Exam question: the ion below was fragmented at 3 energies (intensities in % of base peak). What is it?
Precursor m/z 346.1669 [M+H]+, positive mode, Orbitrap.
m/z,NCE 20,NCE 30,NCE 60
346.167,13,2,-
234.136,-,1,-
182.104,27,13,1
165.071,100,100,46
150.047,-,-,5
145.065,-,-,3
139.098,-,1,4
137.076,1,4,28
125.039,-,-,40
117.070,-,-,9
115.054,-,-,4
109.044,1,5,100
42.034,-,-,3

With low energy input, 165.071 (C10H10FO+) is the prominent product ion; with high energy input, 109.044 (C7H6F+) is.
{"fragments": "182.104 C7H12N5O+, 165.071 C10H10FO+, 137.076 C9H10F+, 125.039 C7H6FO+, 109.044 C7H6F+", "formula": "C17H20FN5O2", "smiles": "Cc1nc2n(n1)CCN(C(=O)NC1CCCOc3cc(F)ccc31)C2"}
